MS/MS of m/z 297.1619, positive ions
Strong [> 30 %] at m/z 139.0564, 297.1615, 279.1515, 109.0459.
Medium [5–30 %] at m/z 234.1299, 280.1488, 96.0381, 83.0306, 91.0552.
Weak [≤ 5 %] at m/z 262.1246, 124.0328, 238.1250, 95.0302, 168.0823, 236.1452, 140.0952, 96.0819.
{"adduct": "[M+H]+", "formula": "C15H21FN2O3", "diagnostic_ions": "109.0459 = fluorobenzyl", "smiles": "COc1ccc(F)c(CN2CCCC(O)(CC(N)=O)C2)c1", "instrument": "Bruker timsTOF Pro 2", "collision_energy": "20/40/60 eV combined"}
